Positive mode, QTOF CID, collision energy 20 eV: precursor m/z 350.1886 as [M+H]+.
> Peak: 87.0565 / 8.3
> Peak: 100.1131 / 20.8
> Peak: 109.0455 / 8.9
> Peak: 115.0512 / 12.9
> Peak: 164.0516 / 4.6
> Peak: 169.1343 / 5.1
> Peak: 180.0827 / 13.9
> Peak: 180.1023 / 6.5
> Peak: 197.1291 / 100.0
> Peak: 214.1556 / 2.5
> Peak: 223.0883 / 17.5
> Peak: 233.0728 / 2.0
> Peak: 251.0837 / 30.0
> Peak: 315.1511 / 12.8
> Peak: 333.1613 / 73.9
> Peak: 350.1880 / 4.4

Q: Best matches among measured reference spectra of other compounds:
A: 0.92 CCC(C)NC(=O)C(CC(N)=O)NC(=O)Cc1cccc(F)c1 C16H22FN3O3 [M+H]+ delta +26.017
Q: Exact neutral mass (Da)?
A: 349.1802
Q: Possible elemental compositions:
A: C18H24FN3O3 (+3.3 ppm), C16H21F2N7 (-3.8 ppm), C16H32NO3PS (-7.8 ppm); 38 CHNOPSFCl formulas within 10 ppm
Q: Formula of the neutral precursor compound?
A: C18H24FN3O3
Q: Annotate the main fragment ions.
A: 333.1613 C18H22FN2O3+, 251.0837 C12H12FN2O3+, 223.0883 C11H12FN2O2+, 180.0827 C10H11FNO+, 100.1131 C6H14N+
Q: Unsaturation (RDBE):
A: 8
Q: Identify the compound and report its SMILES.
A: C(=O)(Cc1cccc(F)c1)NC(CC(N)=O)C(=O)NC1CCCCC1
Q: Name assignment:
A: N-cyclohexyl-2-[2-(3-fluorophenyl)acetamido]butanediamide
